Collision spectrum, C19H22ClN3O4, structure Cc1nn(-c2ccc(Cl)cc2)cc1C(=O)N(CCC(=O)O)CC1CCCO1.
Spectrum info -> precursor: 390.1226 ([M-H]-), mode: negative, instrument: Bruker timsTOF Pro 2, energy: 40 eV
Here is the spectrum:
m/z: 191.038 150.011 318.101 277.075
relative abundance: 1.00 0.15 0.12 0.05
Collision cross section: 198.2
